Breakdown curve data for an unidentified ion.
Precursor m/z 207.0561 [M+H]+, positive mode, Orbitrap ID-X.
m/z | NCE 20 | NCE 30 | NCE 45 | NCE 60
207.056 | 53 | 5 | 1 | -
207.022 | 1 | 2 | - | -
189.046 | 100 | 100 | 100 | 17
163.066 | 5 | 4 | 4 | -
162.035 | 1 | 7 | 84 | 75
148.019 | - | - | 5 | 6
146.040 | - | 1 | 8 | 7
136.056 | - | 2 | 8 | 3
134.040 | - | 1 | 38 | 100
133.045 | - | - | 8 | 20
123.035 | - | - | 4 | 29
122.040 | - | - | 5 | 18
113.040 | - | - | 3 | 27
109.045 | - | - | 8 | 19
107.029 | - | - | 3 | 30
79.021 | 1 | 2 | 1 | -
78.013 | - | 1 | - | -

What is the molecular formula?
C10H7FN2O2
Tentative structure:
O=C(O)c1cn[nH]c1-c1ccc(F)cc1
